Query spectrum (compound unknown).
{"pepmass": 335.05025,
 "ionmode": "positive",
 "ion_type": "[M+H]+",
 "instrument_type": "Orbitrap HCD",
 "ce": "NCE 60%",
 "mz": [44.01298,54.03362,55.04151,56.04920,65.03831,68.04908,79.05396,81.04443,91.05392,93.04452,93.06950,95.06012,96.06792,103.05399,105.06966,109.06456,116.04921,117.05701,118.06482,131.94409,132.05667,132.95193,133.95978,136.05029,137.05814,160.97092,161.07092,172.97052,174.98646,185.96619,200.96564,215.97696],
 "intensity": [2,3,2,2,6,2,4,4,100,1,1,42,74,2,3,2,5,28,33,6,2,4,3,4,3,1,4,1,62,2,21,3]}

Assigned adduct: [M+H]+. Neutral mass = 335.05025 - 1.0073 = 334.0430 Da.
Elemental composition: C14H15BrN4O, +0.2 ppm, RDBE 9.
MS2 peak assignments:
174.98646 C5H8BrN2+, loss of C9H8N2O
118.06482 C8H8N+, loss of C6H8BrN3O
96.06792 C5H8N2+, loss of C9H8BrN2O
95.06012 C5H7N2+, loss of C9H9BrN2O
91.05392 C7H7+, loss of C7H9BrN4O; benzyl/tropylium
Fragment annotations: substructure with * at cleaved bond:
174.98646 *c1c(Br)c(C)nn1C
118.06482 *N=Cc1ccccc1C
96.06792 *c1c(C)nn(C)c1*
95.06012 *c1c(C)nn(C)c1*
Verdict: Cc1ccccc1C=NNC(=O)c1c(Br)c(C)nn1C (formula C14H15BrN4O).
